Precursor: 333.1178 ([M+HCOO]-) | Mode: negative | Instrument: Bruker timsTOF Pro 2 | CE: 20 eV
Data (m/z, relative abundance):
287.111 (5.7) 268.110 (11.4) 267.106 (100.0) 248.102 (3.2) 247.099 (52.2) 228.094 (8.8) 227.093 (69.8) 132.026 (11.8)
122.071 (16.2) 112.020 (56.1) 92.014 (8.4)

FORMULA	C12H15F3N4O
GROUPS	amide; aniline nitrogen; pyrrolidine; pyrimidine; trifluoromethyl
SMILES	Cc1cc(N2CC(C(N)=O)C(C(F)(F)F)C2)nc(C)n1
NAME	(3S,4S)-1-(2,6-dimethylpyrimidin-4-yl)-4-(trifluoromethyl)pyrrolidine-3-carboxamide
